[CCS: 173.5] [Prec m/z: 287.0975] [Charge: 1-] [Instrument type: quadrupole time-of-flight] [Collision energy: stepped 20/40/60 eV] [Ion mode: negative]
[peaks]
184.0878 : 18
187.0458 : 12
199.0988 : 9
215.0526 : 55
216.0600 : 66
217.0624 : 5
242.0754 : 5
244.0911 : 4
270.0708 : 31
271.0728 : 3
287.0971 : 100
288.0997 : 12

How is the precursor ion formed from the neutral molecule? [M-H]-. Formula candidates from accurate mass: C15H22Cl2O (0.0 ppm), C9H19F2N2O4P (-1.0 ppm), C14H16N4OS (+1.0 ppm), C8H18F2N4O3S (-6.9 ppm); 37 CHNOPSFCl formulas within 10 ppm. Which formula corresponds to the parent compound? C14H16N4OS. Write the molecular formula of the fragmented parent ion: C14H15N4OS-. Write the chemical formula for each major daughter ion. 270.0708 C14H12N3OS-; 216.0600 C11H10N3S-; 184.0878 C11H10N3-. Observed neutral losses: H3N (ammonia) to 270.0708. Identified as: 2-{[5-(2,3-dihydro-1H-inden-5-yl)-1H-1,2,4-triazol-3-yl]sulfanyl}propanamide. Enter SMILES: CC(Sc1n[nH]c(-c2ccc3c(c2)CCC3)n1)C(N)=O.
